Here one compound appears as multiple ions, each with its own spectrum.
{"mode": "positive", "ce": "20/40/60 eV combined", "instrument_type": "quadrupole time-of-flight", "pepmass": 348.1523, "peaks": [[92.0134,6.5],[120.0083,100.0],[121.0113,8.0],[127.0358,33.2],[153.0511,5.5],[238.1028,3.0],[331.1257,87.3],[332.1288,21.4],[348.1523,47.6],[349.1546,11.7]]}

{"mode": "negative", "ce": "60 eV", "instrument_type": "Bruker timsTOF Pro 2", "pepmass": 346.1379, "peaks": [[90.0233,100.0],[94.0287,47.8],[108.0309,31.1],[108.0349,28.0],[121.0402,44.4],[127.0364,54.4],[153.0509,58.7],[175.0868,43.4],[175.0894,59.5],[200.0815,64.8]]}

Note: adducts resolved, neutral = 347.1450 from 348.1523 as [M+H]+, 347.1452 from 346.1379 as [M-H]-.
Formula	C18H19F2N3O2
Fragments	from the [M+H]+ precursor, 331.1257 C18H17F2N2O2+, 153.0511 C9H7F2+, 127.0358 C7H5F2+, 120.0083 C6H2NO2+, 92.0134 C5H2NO+
Smiles	NC(=O)c1cc(C(=O)N2CCC(Cc3ccc(F)c(F)c3)CC2)c[nH]1
Name	4-{4-[(3,4-difluorophenyl)methyl]piperidine-1-carbonyl}-1H-pyrrole-2-carboxamide
